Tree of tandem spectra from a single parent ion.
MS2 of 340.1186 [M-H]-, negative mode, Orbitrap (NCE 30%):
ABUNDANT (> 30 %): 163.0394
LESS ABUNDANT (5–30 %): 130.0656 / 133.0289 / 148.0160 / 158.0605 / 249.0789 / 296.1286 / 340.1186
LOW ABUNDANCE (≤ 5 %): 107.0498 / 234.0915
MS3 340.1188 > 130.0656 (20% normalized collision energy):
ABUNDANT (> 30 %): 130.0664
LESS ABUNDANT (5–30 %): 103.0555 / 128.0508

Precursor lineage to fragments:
C19H18NO5- -(C10H10O5)-> C9H8N-
Formula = C19H19NO5
Smiles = COc1ccc(OC)c(C(=O)N2CCc3c(cccc3C(=O)O)C2)c1
Name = 2-(2,5-dimethoxybenzoyl)-1,2,3,4-tetrahydroisoquinoline-5-carboxylic acid
